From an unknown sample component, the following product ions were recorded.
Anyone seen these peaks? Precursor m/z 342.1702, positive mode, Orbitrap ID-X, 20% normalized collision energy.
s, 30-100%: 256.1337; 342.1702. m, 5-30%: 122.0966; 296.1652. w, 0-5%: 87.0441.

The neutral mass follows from [M+H]+ as 342.1702 - 1.0073 = 341.1629 Da.
Even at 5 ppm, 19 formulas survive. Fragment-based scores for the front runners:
C11H25FN5O4P +0.3 ppm, 100%
C20H23NO4 +0.6 ppm, 100%
C10H21F2N7O4 +1.8 ppm, 100%
Coverage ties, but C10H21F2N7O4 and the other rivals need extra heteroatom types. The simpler C20H23NO4 is right (+0.6 ppm; RDBE 10).
Proposed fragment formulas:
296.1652 C19H22NO2+, loss of formic acid (or H2O + CO) (CH2O2)
256.1337 C16H18NO2+, loss of C4H6O2
122.0966 C8H12N+, loss of C12H12O4
Substructures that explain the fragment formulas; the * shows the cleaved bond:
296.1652 *C(C)(C)Oc1ccc(CC(=O)Nc2cc(C)cc(C)c2)cc1
256.1337 *Oc1ccc(CC(=O)Nc2cc(C)cc(C)c2)cc1
122.0966 *Nc1cc(C)cc(C)c1
Matched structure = Efaproxiral, C20H23NO4, Cc1cc(C)cc(NC(=O)Cc2ccc(OC(C)(C)C(=O)O)cc2)c1
